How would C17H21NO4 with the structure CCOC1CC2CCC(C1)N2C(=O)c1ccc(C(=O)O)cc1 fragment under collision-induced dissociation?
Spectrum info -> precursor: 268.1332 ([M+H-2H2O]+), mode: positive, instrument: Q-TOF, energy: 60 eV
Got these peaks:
**s, above 30% of base peak** 77.0393
**m, 5-30%** 91.0558 105.0340 116.0632 117.0564
